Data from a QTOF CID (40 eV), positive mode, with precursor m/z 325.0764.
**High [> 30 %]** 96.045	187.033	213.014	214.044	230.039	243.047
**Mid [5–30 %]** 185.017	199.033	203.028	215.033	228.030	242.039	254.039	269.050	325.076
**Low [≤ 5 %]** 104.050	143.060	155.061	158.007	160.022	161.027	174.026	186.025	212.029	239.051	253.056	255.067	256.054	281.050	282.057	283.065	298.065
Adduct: [M+H]+
Formula: C16H12N4O2S
Smiles: Cc1cc(Cn2cnc3c(-c4ccccc4)nsc3c2=O)no1
Name: 6-[(5-methyl-1,2-oxazol-3-yl)methyl]-3-phenyl-6H,7H-[1,2]thiazolo[4,5-d]pyrimidin-7-one
